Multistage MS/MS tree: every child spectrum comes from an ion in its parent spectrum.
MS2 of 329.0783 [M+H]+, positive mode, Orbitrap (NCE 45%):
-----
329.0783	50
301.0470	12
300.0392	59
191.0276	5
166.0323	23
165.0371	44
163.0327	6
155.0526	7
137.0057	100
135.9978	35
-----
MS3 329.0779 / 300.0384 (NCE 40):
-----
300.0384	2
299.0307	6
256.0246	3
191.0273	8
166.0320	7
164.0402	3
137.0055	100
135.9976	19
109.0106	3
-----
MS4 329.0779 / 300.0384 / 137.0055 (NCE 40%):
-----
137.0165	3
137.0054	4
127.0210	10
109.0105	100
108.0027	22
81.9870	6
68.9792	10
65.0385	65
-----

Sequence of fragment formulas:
C17H17N2OS2+, minus C2H5 gives C15H12N2OS2+, minus C8H7N2S gives C7H5OS+
Formula	C17H16N2OS2
Smiles	CCSc1cccc(C(=O)Nc2ccc3nc(C)sc3c2)c1
